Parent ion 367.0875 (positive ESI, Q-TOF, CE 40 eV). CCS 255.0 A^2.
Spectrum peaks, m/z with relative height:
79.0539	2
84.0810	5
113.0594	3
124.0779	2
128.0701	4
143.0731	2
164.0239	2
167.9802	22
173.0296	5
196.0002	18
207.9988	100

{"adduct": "[M+H]+", "neutral_mass": "366.0805", "precursor_ion": "C17H20ClN2O3S+", "fragments": "207.9988 C10H7ClNS+; 173.0296 C10H7NS+; 84.0810 C5H10N+", "formula": "C17H19ClN2O3S", "rdbe": "9", "groups": "carboxylic acid, secondary amine, benzene ring, thiazole, aryl chloride", "smiles": "O=C(O)CC1(NCc2nc(-c3cccc(Cl)c3)cs2)CCOCC1"}
